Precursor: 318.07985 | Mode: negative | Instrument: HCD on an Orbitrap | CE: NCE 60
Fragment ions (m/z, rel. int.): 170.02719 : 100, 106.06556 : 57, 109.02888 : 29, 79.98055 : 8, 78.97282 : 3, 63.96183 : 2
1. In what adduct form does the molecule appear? [M-H]-
2. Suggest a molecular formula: C16H17NO4S
3. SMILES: Cc1ccc(S(=O)(=O)NCC2COc3ccccc3O2)cc1
